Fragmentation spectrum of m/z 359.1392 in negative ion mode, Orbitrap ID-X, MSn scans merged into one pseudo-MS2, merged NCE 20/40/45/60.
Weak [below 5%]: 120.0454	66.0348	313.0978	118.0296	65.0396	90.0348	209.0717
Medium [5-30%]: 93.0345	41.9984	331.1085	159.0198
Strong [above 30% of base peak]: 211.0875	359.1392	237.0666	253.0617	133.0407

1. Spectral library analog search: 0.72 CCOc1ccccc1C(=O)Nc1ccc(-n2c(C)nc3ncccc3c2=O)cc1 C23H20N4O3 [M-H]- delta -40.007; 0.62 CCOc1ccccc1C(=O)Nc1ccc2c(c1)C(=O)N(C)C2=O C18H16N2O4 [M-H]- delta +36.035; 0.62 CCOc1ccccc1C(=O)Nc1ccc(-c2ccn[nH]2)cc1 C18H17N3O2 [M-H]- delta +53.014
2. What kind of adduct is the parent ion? [M-H]-
3. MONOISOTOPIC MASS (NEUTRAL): 360.1474
4. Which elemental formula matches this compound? C22H20N2O3
5. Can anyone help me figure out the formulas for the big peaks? 331.1085 C20H15N2O3-, 253.0617 C14H9N2O3-, 237.0666 C14H9N2O2-, 211.0875 C13H11N2O-, 159.0198 C8H3N2O2-, 133.0407 C7H5N2O-, 93.0345 C6H5O-, 41.9984 CNO-
6. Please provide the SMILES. CCOc1ccccc1C(=O)Nc1cccc(NC(=O)c2ccccc2)c1
